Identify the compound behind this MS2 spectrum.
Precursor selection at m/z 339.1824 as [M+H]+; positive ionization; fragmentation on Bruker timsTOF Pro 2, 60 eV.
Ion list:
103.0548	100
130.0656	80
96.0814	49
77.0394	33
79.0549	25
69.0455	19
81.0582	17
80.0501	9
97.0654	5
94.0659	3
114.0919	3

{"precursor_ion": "C19H23N4O2+", "formula": "C19H22N4O2", "groups": "amide; alcohol; nitrile; benzene ring; imidazole", "smiles": "C1C(Cn2ccnc2)CC(O)C1NC(=O)Cc1ccccc1CC#N"}
